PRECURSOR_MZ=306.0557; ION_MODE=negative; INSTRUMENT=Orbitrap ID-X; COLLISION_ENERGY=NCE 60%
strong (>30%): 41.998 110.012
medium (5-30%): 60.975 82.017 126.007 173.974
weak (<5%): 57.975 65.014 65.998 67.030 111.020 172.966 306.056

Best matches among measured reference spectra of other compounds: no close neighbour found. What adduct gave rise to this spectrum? [M-H]-. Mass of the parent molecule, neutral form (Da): 307.0627. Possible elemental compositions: C13H13N3O4S (+1.0 ppm), C21H9NO2 (-1.1 ppm), C10H17ClF3NO2S (+3.0 ppm); 34 CHNOPSFCl formulas within 5 ppm. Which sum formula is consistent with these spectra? C13H13N3O4S. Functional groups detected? sulfonamide, benzene ring, pyrimidine. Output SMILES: O=c1[nH]cc(S(=O)(=O)N2CCc3ccccc3C2)c(=O)[nH]1.
